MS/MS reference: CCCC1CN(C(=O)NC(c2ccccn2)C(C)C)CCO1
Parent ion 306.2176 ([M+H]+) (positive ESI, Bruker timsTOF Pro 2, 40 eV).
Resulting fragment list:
STRONG: [134.097]
MEDIUM: [93.058, 177.103]
WEAK: [92.050, 106.066, 118.066, 119.073, 130.123]
